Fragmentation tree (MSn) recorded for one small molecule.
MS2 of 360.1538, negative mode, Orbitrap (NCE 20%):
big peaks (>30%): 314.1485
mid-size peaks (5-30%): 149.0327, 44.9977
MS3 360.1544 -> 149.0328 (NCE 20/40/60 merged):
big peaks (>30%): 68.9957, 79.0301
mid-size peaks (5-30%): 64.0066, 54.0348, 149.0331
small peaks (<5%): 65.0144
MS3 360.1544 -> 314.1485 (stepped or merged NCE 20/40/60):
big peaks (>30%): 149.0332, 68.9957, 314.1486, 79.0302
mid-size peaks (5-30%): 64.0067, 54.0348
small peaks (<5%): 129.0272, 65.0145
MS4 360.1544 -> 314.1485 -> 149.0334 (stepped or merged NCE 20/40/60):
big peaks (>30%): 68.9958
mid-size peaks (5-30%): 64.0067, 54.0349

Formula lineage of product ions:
C16H21F3N3O3- -(C11H17NO3)-> C5H4F3N2-
C16H21F3N3O3- -(CH2O2)-> C15H19F3N3O- -(C10H15NO)-> C5H4F3N2-
adduct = [M+HCOO]-
formula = C15H20F3N3O
smiles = CC(NC(=O)c1cc(C(F)(F)F)nn1C)C1CC2CCC1C2
